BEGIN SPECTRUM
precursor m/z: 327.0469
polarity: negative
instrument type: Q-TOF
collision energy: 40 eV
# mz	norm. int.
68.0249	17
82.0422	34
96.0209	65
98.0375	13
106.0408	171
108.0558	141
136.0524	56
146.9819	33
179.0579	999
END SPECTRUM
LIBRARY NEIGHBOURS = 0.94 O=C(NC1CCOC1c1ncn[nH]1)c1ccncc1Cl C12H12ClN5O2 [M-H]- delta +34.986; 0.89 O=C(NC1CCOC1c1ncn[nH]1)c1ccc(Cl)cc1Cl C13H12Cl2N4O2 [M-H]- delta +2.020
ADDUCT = [M-H]-
CANDIDATE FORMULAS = C13H11ClF2N4O2 (+1.0 ppm), C9H17F4O4PS (+6.2 ppm), C10H9FN6O6 (-7.9 ppm), C11H13ClN6O2S (+9.9 ppm); 101 CHNOPSFCl formulas within 10 ppm
FORMULA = C13H11ClF2N4O2
FRAGMENTS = 179.0579 C7H7N4O2-; 146.9819 C6H2ClF2-; 108.0558 C5H6N3-; 106.0408 C5H4N3-; 96.0209 C3H2N3O-
SMILES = O=C(NC1CCOC1c1ncn[nH]1)c1cc(F)c(F)cc1Cl
